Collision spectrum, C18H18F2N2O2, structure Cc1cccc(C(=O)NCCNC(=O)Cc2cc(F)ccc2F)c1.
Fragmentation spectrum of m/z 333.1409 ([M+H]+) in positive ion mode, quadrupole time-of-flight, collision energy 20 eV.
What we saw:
91.0543	52 "C7H7+";
119.0496	999 "C8H7O+";
161.1080	105;
162.0920	223;
179.1188	82;
197.0893	562 "C10H11F2N2+";
198.0730	208 "C10H10F2NO+";
315.1298	37 "C18H17F2N2O+";
333.1412	207 "C18H19F2N2O2+"
